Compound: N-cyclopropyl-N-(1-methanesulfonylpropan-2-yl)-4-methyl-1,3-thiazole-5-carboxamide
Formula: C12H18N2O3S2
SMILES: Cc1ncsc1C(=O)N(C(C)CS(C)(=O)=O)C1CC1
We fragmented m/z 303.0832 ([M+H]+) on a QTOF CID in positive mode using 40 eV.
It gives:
peak_mz: 126.0016 98.0070 113.0302 191.1187 140.0536 100.0223 167.0642 167.0280
abundance: 100 13 10 9 8 5 4 3
Ion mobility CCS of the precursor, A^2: 163.7
